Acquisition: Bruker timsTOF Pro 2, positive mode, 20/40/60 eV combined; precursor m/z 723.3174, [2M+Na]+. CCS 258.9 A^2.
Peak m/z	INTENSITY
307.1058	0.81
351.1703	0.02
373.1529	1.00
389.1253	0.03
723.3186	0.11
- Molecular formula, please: C21H22N2O3
- Fragment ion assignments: 373.1529 C21H22N2NaO3+; 307.1058 C16H16N2NaO3+
- Contained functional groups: amide; imide; benzene ring
- In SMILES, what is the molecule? O=C(CN1C(=O)C2C3C=CC(C3)C2C1=O)Nc1cccc2c1CCCC2
